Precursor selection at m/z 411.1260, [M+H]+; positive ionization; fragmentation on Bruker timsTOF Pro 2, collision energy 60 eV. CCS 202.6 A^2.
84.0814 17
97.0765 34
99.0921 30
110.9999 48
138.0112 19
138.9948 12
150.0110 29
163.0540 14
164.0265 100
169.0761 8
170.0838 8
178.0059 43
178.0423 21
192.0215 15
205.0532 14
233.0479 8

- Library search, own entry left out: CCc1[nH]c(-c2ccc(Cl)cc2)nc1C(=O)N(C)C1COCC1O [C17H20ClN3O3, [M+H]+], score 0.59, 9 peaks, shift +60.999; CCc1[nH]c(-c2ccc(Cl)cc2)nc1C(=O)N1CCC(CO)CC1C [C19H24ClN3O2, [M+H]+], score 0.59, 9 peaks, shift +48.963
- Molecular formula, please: C18H23ClN4O3S
- Annotate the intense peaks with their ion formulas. 178.0059 C9H5ClNO+, 164.0265 C9H7ClN+, 110.9999 C6H4Cl+, 99.0921 C5H11N2+, 97.0765 C5H9N2+
- Structure, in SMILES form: O=S(=O)(N1CCCC1)N1CCN(Cc2cc(-c3ccc(Cl)cc3)no2)CC1
- Substance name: 1-{[3-(4-chlorophenyl)-1,2-oxazol-5-yl]methyl}-4-(pyrrolidine-1-sulfonyl)piperazine
